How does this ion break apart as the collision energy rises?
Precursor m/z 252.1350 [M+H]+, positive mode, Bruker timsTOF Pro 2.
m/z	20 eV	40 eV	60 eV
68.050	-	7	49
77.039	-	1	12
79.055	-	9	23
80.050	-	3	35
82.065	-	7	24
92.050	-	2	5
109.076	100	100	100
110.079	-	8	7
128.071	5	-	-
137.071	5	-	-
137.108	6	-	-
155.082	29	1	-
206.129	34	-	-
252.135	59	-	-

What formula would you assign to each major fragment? 206.129 C11H16N3O+, 109.076 C6H9N2+, 82.065 C5H8N+, 80.050 C5H6N+, 68.050 C4H6N+. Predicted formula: C12H17N3O3. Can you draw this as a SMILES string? c1c(C)nn(CC(=O)N(CC(=O)O)C2CC2)c1C.
